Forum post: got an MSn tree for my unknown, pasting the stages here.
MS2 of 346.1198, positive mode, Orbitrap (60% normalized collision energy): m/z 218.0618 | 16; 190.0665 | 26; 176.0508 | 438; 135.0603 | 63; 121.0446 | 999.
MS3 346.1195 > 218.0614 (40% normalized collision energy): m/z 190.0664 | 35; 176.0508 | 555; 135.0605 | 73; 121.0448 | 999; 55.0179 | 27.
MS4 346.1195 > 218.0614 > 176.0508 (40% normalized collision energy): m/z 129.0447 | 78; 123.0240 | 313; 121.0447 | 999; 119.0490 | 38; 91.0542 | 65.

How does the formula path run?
C17H17FN3O4+ -(C5H8N2O2)-> C12H9FNO2+ -(C2H2O)-> C10H7FNO+
ADDUCT	[M+H]+
FORMULA	C17H16FN3O4
SMILES	O=C1CCC(NC(=O)CCc2ncc(-c3ccc(F)cc3)o2)C(=O)N1
